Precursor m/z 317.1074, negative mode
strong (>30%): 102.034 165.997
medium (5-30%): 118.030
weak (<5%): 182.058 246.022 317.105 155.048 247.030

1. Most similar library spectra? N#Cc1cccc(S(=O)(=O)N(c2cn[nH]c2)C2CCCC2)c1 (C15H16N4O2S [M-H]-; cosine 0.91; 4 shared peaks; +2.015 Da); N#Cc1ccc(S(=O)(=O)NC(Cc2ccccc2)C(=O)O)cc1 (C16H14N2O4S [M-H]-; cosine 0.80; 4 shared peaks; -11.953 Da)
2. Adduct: [M-H]-
3. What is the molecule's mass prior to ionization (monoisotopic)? 318.1150
4. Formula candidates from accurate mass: C15H18N4O2S (-1.2 ppm), C12H20Cl2N6 (+6.4 ppm), C11H18N4O7 (-9.0 ppm); 58 CHNOPSFCl formulas within 10 ppm
5. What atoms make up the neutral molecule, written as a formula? C15H18N4O2S
6. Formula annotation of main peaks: 165.997 C7H4NO2S-; 102.034 C7H4N-
7. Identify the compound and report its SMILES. CC(C)CCN(c1cn[nH]c1)S(=O)(=O)c1cccc(C#N)c1
8. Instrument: Bruker timsTOF Pro 2
9. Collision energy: 40 eV
10. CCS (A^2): 184.2
